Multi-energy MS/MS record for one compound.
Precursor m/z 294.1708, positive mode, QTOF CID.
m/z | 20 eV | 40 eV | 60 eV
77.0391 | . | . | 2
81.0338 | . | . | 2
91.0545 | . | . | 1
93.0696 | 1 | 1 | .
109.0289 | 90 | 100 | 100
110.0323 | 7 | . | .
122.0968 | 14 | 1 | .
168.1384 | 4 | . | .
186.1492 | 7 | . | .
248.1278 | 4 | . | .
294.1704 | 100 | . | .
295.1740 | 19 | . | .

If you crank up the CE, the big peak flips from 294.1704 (C16H24NO4+) to 109.0289 (C6H5O2+).
Ion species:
[M+H]+
Annotate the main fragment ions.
122.0968 C8H12N+; 109.0289 C6H5O2+
Which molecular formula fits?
C16H23NO4
Identify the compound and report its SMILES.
CCOC1CC(O)C12CCN(C(=O)c1ccoc1C)CC2
